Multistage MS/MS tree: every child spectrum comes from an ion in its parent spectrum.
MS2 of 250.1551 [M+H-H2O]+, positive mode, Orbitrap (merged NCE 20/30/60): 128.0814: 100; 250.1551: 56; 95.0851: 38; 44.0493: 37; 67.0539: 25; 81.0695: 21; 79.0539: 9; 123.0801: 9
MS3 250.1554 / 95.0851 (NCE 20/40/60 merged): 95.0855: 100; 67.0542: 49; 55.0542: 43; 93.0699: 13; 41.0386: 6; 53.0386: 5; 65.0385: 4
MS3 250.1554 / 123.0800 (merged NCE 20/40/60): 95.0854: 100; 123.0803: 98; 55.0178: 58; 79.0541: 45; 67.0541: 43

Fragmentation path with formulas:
C13H20N3O2+, minus C6H9N3O2 gives C7H11+
C13H20N3O2+, minus C5H9N3O gives C8H11O+
Q: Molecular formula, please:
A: C13H21N3O3
Q: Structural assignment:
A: C1CCC(CC(=O)N(C)Cc2noc(C)n2)C(O)C1
